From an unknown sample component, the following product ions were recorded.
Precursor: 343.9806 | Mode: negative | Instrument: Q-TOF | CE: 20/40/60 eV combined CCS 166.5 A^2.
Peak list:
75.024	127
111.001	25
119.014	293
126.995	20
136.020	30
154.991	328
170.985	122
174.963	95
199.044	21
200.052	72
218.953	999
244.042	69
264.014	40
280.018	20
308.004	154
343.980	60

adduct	[M-H]-
formula	C13H9ClFNO5S
smiles	O=C(O)c1ccc(S(=O)(=O)Nc2c(O)cccc2F)c(Cl)c1
name	3-chloro-4-[(2-fluoro-6-hydroxyphenyl)sulfamoyl]benzoic acid
